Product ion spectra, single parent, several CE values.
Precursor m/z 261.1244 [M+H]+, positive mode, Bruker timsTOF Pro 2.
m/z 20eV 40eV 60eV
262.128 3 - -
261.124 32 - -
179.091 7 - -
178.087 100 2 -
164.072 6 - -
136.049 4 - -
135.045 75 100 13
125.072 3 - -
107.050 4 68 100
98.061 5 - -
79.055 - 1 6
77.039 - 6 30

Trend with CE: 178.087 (C10H12NO2+) dominant early, 107.050 (C7H7O+) dominant late.
FRAGMENTS: 178.087 C10H12NO2+, 135.045 C8H7O2+, 107.050 C7H7O+, 77.039 C6H5+
FORMULA: C14H16N2O3
NAME: 4-({methyl[(5-methyl-1,2-oxazol-3-yl)methyl]amino}methyl)benzoic acid
SMILES: Cc1cc(CN(C)Cc2ccc(C(=O)O)cc2)no1
